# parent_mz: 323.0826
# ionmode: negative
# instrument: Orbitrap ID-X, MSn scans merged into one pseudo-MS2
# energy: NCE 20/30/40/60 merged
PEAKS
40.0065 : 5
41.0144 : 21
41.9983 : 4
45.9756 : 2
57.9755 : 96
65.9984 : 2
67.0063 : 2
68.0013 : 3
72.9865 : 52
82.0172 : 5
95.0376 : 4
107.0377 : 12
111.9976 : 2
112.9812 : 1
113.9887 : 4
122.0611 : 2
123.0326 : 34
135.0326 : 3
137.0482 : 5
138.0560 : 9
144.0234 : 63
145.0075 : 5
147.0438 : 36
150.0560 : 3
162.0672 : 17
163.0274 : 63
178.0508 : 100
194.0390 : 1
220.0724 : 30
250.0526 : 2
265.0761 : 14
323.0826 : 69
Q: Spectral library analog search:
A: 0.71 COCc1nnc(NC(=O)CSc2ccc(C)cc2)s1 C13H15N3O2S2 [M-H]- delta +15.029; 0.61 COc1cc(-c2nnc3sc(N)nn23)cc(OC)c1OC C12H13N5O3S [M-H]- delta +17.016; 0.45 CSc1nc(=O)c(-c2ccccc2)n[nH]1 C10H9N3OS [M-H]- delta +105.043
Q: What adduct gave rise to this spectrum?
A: [M-H]-
Q: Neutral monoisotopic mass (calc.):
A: 324.0892
Q: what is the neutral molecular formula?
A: C13H16N4O4S
Q: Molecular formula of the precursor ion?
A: C13H15N4O4S-
Q: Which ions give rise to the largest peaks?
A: 178.0508 C9H8NO3-; 163.0274 C8H5NO3-; 144.0234 C4H6N3OS-
Q: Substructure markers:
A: 41.9983 = cyanate
Q: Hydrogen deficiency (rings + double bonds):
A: 8
Q: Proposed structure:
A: COCc1nnc(NC(=O)Cn2cc(OC)c(=O)cc2C)s1
